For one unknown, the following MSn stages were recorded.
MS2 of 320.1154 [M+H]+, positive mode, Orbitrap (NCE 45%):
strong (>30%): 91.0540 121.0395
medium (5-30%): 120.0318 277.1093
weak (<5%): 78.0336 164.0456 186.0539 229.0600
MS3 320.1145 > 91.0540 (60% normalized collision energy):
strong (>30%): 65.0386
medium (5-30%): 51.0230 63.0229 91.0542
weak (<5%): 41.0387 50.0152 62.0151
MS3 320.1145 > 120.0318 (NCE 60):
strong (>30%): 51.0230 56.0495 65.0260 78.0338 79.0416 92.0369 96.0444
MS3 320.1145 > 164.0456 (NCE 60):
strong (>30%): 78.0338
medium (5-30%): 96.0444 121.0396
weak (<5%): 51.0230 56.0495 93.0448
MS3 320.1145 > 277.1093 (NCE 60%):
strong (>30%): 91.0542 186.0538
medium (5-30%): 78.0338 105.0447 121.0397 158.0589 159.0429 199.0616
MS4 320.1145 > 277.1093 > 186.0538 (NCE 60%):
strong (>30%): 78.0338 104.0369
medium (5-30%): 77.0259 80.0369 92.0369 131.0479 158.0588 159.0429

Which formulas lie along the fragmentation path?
C17H14N5O2+ -(C10H7N5O2)-> C7H7+
C17H14N5O2+ -(C10H8N2)-> C7H6N3O2+
C17H14N5O2+ -(CHNO)-> C16H13N4O+
formula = C17H13N5O2
smiles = c1cncc2[nH]c(Oc3cnn(Cc4ccccc4)c3)nc(=O)c12
